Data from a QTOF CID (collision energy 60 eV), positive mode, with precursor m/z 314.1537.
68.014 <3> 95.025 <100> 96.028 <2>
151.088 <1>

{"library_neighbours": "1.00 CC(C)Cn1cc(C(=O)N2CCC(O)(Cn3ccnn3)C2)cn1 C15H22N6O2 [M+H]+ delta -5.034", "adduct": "[M+H]+", "formula": "C14H23N3O3S", "smiles": "C(C(C)C)n1cc(C(=O)N2CCC(C)S(=O)(=O)CC2)cn1"}
